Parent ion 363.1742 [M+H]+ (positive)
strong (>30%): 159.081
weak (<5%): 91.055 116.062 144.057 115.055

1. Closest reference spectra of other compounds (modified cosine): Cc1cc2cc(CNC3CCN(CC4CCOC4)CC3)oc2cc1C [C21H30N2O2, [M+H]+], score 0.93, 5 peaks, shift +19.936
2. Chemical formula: C19H26N2O3S
3. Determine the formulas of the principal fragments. 159.081 C11H11O+; 116.062 C9H8+
4. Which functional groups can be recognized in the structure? tertiary amine, sulfonamide, benzene ring, furan
5. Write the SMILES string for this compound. Cc1cc2cc(CN3CCCN(S(=O)(=O)C4CC4)CC3)oc2cc1C
6. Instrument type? Bruker timsTOF Pro 2
7. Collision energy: 20/40/60 eV combined
8. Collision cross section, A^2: 188.9
